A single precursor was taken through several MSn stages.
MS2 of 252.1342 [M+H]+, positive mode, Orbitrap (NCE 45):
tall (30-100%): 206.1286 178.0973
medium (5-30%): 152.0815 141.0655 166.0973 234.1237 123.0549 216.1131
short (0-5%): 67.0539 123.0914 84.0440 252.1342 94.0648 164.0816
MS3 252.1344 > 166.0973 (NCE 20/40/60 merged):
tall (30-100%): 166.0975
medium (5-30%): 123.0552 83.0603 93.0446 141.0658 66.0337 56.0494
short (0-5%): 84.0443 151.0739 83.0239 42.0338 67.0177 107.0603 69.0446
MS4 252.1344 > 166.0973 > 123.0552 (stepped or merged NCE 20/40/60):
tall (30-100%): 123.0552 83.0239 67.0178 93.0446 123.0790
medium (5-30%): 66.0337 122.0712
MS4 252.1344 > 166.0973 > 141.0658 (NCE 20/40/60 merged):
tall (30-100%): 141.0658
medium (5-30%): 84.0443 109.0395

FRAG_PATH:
C12H18N3O3+ -(C4H6O2)-> C8H12N3O+ -(C2H5N)-> C6H7N2O+
Deduce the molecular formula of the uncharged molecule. C12H17N3O3. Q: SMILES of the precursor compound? c1c(C)nc(N2CCCC(C(=O)O)C2)nc1OC.
